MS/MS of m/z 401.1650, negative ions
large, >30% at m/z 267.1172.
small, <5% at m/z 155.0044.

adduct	[M-H]-
candidate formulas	C20H26N4O3S (-0.7 ppm), C11H28FN8O3PS (-1.0 ppm), C13H29ClFN6O3P (+2.8 ppm), C17H27FN4O4S (-3.6 ppm); 58 CHNOPSFCl formulas within 5 ppm
formula	C20H26N4O3S
fragments	267.1172 C13H19N2O2S-
rdbe	10
smiles	CC1CC(C)CN(S(=O)(=O)c2ccc(NC(=O)NCc3cccnc3)cc2)C1
instrument	Orbitrap ID-X
collision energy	NCE 30%
